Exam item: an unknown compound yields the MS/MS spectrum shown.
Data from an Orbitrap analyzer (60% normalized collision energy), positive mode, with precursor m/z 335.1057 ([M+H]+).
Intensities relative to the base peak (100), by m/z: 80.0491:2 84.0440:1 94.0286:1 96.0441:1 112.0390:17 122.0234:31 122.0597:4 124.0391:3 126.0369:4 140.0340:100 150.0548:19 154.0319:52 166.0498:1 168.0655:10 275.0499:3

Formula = C16H18N2O4S
Name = methyl 2-{[(2-ethoxy-3-pyridinyl)carbonyl]amino}-4,5-dimethyl-3-thiophenecarboxylate
Smiles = CCOc1ncccc1C(=O)Nc1sc(C)c(C)c1C(=O)OC
